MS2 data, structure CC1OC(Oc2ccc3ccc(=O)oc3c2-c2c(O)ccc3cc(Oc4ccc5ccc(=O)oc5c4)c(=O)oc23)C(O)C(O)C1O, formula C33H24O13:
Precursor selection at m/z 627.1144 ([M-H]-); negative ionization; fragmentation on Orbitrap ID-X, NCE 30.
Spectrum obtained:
# mid (5-30%)
71.0137 [C3H3O2-]	73.0294 [C3H5O2-]	89.0243 [C3H5O3-]	101.0244 [C4H5O3-]	437.0652 [C26H13O7-]	481.0548 [C27H13O9-]
# high (>30%)
59.0137 [C2H3O2-]	161.0244 [C9H5O3-]
